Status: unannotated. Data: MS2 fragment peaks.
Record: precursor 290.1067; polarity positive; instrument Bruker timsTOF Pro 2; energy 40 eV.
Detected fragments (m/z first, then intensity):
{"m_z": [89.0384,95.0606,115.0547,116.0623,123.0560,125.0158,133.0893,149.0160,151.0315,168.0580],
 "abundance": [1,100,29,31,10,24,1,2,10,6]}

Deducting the [M+H]+ adduct from the precursor gives 290.1067 - 1.0073 = 289.0994 Da.
Mass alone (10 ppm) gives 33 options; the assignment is C15H16ClN3O, error +4.3 ppm, RDBE 9.
With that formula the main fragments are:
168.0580 C9H11ClN+, loss of C6H6N2O
151.0315 C9H8Cl+, loss of C6H9N3O
125.0158 C7H6Cl+, loss of C8H11N3O; chlorobenzyl
123.0560 C6H7N2O+, loss of C9H10ClN
116.0623 C9H8+, loss of C6H9ClN3O
115.0547 C9H7+, loss of C6H10ClN3O
95.0606 C5H7N2+, loss of C10H10ClNO
Substructure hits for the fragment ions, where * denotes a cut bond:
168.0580 *NC1CC1c1cccc(Cl)c1
151.0315 *C1CC1c1cccc(Cl)c1
125.0158 *C(*)c1cccc(Cl)c1
123.0560 *C(=O)Cc1cnn(C)c1
Pretty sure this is Cn1cc(CC(=O)NC2CC2c2cccc(Cl)c2)cn1 - formula checks out as C15H16ClN3O.
